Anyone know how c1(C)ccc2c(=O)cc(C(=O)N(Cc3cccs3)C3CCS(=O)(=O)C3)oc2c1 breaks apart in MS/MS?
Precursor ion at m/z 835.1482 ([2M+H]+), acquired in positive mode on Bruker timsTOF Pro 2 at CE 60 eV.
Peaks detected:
strong (>30%): 97.0110 418.0779
medium (5-30%): 161.0597 256.0966 99.0068
weak (<5%): 243.0483
CCS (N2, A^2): 268.5
